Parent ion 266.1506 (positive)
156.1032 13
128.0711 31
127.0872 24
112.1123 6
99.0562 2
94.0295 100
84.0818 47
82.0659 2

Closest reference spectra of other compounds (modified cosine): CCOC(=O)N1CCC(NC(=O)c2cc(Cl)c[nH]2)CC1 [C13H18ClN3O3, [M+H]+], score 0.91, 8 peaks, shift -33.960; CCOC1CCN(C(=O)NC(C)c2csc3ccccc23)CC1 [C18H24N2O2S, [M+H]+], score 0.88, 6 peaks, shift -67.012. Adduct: [M+H]+. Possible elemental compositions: C10H20FN3O4 (-1.7 ppm), C13H19N3O3 (+2.6 ppm), C13H22ClF2N (+9.2 ppm); 10 CHNOPSFCl formulas within 10 ppm. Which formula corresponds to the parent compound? C13H19N3O3. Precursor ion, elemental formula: C13H20N3O3+. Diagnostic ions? 84.0818 = tetrahydropyridinium (piperidine type). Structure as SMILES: CCOC(=O)N1CCC(NC(=O)c2ccc[nH]2)CC1. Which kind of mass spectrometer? Bruker timsTOF Pro 2. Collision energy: 40 eV. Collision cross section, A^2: 158.2.
